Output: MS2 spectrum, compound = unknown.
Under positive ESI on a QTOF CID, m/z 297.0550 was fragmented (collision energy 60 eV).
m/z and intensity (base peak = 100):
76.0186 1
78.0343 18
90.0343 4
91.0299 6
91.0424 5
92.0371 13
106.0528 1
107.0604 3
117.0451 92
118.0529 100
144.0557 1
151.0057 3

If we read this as [M+H]+, the neutral should be 297.0550 - 1.0073 = 296.0477 Da.
Elemental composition C15H9ClN4O (+4.2 ppm, RDBE 13), picked from 70 formulas within 10 ppm.
Fragment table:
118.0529 C7H6N2+, loss of C8H4ClN2O
117.0451 C7H5N2+, loss of C8H5ClN2O
91.0424 C6H5N+, loss of C9H5ClN3O
90.0343 C6H4N+, loss of C9H6ClN3O
Matched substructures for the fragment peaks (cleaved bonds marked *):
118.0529 *c1ccc2nccn2c1
117.0451 *c1ccc2nccn2c1
Answer: C15H9ClN4O, c1cc2nccn2cc1C(=O)Nc1ccc(Cl)c(C#N)c1
